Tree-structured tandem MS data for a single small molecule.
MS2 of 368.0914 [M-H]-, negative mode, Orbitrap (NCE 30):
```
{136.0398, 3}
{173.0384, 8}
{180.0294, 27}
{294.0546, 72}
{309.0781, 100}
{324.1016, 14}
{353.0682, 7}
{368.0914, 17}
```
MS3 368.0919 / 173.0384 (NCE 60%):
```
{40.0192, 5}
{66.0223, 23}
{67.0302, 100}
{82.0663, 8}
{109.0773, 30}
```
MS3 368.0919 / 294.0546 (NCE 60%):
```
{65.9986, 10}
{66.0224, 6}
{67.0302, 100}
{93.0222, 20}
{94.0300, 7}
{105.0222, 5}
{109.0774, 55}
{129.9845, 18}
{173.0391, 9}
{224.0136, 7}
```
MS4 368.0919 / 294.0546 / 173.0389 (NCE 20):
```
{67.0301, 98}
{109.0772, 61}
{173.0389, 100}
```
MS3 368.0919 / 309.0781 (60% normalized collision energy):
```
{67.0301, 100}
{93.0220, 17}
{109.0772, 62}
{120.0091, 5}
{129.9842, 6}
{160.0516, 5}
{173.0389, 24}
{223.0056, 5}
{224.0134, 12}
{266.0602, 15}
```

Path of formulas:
C15H18N3O6S-, minus C9H9NO4 gives C6H9N2O2S-
C15H18N3O6S-, minus C3H6O2 gives C12H12N3O4S-, minus C6H3NO2 gives C6H9N2O2S-
Best-fit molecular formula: C15H19N3O6S
Structural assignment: n1cc(S(=O)(=O)Nc2cc(C(=O)O)cc(OC)c2OC)cn1C(C)C
